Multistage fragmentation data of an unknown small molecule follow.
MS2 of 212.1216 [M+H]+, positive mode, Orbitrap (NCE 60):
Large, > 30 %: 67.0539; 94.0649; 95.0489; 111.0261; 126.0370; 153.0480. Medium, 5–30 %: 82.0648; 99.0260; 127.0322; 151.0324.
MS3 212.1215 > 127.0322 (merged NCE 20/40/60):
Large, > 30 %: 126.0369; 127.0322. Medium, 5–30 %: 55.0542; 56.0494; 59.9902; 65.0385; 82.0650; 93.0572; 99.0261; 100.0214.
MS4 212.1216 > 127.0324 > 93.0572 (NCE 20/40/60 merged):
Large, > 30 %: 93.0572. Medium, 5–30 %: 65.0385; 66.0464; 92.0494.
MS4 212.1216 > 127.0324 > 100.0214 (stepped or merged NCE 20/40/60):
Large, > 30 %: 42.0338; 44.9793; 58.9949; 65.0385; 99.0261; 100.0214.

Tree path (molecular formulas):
C10H18N3S+ -(C5H11N)-> C5H7N2S+ -(CHN)-> C4H6NS+
Neutral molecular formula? C10H17N3S. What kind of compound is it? Amines. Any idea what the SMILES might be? CCCNC1CCc2nc(N)sc2C1.
